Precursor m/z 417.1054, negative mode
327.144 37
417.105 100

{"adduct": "[M+Cl]-", "formula": "C18H23FN2O4S", "instrument": "Orbitrap ID-X", "collision_energy": "15% (normalized)"}
